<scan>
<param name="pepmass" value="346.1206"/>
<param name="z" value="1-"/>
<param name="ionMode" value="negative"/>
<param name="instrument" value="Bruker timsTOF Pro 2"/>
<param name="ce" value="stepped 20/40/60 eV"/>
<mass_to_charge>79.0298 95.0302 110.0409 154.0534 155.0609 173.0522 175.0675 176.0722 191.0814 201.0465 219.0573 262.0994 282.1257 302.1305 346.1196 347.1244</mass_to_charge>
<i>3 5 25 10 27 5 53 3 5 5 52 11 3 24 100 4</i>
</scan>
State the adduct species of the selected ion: [M-H]-. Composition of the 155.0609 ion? C10H7N2-. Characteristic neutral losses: CO2 (carbon dioxide) to 302.1305. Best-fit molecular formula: C17H18FN3O4. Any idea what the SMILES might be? Cc1c(C(=O)N2CCOC(CC(=O)O)C2)cnn1-c1ccccc1F. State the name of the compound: 2-{4-[1-(2-fluorophenyl)-5-methyl-1H-pyrazole-4-carbonyl]morpholin-2-yl}acetic acid.
